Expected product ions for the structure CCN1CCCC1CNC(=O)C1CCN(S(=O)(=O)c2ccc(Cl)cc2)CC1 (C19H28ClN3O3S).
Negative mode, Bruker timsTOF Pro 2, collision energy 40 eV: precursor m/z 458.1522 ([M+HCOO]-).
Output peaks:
412.1468 242
412.1409 92
190.9925 50
189.9728 999
174.9605 440
Ion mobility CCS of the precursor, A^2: 206.0
